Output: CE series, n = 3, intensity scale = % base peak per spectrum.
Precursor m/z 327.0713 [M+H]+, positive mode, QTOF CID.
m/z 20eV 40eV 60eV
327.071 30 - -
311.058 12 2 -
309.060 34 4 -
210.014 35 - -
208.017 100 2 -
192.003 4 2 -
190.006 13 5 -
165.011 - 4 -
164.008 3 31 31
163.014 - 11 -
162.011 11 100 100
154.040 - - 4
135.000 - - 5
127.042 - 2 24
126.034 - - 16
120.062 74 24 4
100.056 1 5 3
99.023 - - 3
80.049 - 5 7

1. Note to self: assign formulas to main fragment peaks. 309.060 C15H12ClF2N2O+; 162.011 C9H5ClN+; 126.034 C9H4N+; 120.062 C5H8F2N+
2. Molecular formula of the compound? C15H13ClF2N2O2
3. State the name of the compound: [1-(7-chloroquinoline-2-carbonyl)-4,4-difluoropyrrolidin-2-yl]methanol
4. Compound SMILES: c1(C(=O)N2CC(F)(F)CC2CO)ccc2ccc(Cl)cc2n1
